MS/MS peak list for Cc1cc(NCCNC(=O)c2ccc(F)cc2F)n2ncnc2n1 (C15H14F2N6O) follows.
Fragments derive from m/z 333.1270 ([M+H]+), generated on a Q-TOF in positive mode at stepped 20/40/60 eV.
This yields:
mz,Abundance [%],Ion
333.1279,100,C15H15F2N6O+
184.0574,57,C9H8F2NO+
150.0779,64,C6H8N5+
141.0155,98,C7H3F2O+
113.0200,14,C6H3F2+
109.0515,10,
108.0560,3,
CCS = 176.5
